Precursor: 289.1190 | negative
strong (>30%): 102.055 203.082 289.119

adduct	[M-H]-
formula	C15H18N2O4
fragments	203.082 C11H11N2O2-, 102.055 C4H8NO2-
name	3-[2-(5-methoxy-1H-indol-1-yl)acetamido]butanoic acid
smiles	COc1ccc2c(ccn2CC(=O)NC(C)CC(=O)O)c1
instrument	Bruker timsTOF Pro 2
collision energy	20 eV
ccs	176.0
